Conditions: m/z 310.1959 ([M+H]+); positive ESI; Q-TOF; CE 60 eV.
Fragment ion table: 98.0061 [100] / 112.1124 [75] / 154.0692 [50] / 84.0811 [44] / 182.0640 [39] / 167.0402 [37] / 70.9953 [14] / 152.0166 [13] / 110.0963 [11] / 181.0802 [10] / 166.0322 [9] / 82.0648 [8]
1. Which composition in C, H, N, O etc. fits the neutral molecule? C16H27N3OS
2. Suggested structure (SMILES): CCN1CCC(NC(=O)Cc2csc(C(C)(C)C)n2)CC1
